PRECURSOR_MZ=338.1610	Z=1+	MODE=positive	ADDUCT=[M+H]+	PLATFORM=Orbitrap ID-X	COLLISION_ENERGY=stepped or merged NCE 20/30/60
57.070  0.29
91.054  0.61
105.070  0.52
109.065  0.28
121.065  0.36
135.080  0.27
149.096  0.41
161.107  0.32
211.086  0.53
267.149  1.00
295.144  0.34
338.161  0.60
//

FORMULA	C18H19N5O2
SMILES	CC(C)(C)c1ccc(Oc2nnnn2-c2ccc(C(N)=O)cc2)cc1
NAME	4-[5-(4-tert-butylphenoxy)-1H-tetraazol-1-yl]benzamide
